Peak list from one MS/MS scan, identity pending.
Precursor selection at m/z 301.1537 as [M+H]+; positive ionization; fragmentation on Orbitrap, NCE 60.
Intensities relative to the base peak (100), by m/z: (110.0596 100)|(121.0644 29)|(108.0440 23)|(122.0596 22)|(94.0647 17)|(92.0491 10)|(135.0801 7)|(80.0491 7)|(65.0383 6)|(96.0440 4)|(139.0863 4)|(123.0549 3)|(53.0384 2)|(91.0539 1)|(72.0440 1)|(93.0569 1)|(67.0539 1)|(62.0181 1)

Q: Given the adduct [M+H]+, what is the neutral mass? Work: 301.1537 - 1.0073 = 300.1464 Da.
Only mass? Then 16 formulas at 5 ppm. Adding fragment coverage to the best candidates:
C11H21N6O2P +0.2 ppm, 100%
C12H21ClN6O -0.4 ppm, 100%
C17H20N2O3 -3.2 ppm, 100%
Parsimony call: C17H20N2O3 (-3.2 ppm, RDBE 9) beats C11H21N6O2P, which covers the fragments equally but needs more heteroatom kinds.
Fragment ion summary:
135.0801 C9H11O+, loss of C8H10N2O2
122.0596 C7H8NO+, loss of C10H13NO2
121.0644 C8H9O+, loss of C9H12N2O2; methoxybenzyl
110.0596 C6H8NO+, loss of C11H13NO2
108.0440 C6H6NO+, loss of C11H15NO2
94.0647 C6H8N+, loss of C11H13NO3
92.0491 C6H6N+, loss of C11H15NO3
Substructures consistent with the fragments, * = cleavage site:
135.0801 *CCc1ccc(OC)cc1
122.0596 *Cc1cccnc1OC
121.0644 *Cc1ccc(OC)cc1
110.0596 *c1cccnc1OC
Here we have 3-(4-methoxyphenyl)-N-[(2-methoxypyridin-3-yl)methyl]propanamide, C17H20N2O3, whose SMILES is COc1ccc(CCC(=O)NCc2cccnc2OC)cc1.
